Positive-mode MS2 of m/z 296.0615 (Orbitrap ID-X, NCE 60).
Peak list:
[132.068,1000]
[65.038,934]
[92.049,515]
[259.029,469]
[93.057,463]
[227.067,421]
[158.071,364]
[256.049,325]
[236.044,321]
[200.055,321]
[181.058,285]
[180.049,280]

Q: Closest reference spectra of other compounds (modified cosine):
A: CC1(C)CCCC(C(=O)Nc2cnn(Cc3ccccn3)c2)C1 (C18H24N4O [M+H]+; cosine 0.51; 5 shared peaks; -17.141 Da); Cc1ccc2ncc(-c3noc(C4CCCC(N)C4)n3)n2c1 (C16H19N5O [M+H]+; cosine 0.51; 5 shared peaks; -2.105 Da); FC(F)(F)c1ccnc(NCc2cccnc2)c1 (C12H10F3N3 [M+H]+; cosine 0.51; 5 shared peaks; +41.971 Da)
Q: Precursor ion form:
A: [M+H]+
Q: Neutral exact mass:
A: 295.0544
Q: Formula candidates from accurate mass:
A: C11H7F6N3 (-0.7 ppm), C13H14ClN3OS (-1.3 ppm), C10H17NO5S2 (-2.0 ppm), C5H16Cl2FN7S (-2.3 ppm); 27 CHNOPSFCl formulas within 5 ppm
Q: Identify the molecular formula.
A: C11H7F6N3
Q: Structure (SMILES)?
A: Nc1ccc(-n2nc(C(F)(F)F)cc2C(F)(F)F)cc1
